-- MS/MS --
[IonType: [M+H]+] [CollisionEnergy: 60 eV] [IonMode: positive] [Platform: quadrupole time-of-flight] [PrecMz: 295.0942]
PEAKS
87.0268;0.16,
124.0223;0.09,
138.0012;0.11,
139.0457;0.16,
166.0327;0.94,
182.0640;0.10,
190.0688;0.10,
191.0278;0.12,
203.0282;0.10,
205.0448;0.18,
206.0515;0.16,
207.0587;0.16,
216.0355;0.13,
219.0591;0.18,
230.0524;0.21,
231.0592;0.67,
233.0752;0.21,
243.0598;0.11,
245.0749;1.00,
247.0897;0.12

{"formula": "C14H18N2OS2", "name": "6-tert-butyl-2-(thiolan-2-yl)-3H,4H-thieno[2,3-d]pyrimidin-4-one", "smiles": "O=c1[nH]c(C2CCCS2)nc2sc(C(C)(C)C)cc12"}
